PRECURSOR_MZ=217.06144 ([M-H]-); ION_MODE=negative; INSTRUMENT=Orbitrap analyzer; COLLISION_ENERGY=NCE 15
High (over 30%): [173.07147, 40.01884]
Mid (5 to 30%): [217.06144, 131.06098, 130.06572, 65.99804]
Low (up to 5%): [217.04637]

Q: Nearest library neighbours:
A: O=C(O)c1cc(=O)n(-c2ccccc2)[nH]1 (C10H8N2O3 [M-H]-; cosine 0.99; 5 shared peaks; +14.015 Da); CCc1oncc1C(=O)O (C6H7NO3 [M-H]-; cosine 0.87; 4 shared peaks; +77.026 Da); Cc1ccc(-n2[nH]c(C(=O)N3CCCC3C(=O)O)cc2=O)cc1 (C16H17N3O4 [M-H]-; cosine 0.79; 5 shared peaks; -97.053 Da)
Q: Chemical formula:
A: C11H10N2O3
Q: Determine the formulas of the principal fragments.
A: 173.07147 C10H9N2O-, 131.06098 C8H7N2-, 65.99804 C3NO-
Q: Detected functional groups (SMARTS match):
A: carboxylic acid, benzene ring, pyrazole
Q: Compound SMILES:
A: Cc1ccc(-n2[nH]c(C(=O)O)cc2=O)cc1
